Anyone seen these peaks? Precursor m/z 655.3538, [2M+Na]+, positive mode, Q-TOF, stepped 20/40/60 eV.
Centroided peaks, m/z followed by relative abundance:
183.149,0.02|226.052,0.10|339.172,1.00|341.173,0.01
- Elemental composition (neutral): C15H28N2O3S
- Resolved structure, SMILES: CN(C(=O)NCCS(=O)(=O)CC1CCC1)C1CCCCC1
- Give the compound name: 3-(2-cyclobutylmethanesulfonylethyl)-1-cyclohexyl-1-methylurea
